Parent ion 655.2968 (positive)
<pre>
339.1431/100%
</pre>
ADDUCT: [2M+Na]+
FORMULA: C16H20N4O3
PRECURSOR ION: C32H40N8NaO6+
INSTRUMENT: Bruker timsTOF Pro 2
COLLISION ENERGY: 60 eV
CCS: 250.2
